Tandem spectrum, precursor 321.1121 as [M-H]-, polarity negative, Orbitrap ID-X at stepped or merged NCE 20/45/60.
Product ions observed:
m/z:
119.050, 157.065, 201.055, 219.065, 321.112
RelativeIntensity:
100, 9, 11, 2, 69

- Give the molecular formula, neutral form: C20H18O4
- functional_groups: ketone; phenol; benzene ring
- Compound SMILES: CC1(C)C=Cc2c(ccc(C(=O)C=Cc3ccc(O)cc3)c2O)O1
- Name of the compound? Isobavachromene
- Anyone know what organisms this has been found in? Dorstenia poinsettifolia, Dorstenia barteri, Dorstenia mannii, among others
